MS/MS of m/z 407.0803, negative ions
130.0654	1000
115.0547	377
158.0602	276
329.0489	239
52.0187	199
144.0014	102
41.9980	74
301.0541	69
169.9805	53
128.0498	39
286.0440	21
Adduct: [M+HCOO]-
Candidate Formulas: C13H16ClF5N2O2 (+0.1 ppm), C10H13F2N8O3P (+1.3 ppm), C12H19N4O5PS (+2.0 ppm), C18H16ClFN2O3 (-3.5 ppm), C10H16FN8O2PS (-4.9 ppm); 66 CHNOPSFCl formulas within 5 ppm
Formula: C18H16ClFN2O3
Smiles: COC(=O)N1CCc2ccccc2C1C(=O)Nc1ccc(F)c(Cl)c1
Instrument: Orbitrap ID-X
Collision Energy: NCE 60%
